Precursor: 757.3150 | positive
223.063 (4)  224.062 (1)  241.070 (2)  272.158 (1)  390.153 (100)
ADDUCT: [2M+Na]+
NEUTRAL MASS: 367.1620
FORMULA: C17H20F3N5O
INSTRUMENT: Bruker timsTOF Pro 2
COLLISION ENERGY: 60 eV
CCS: 267.9
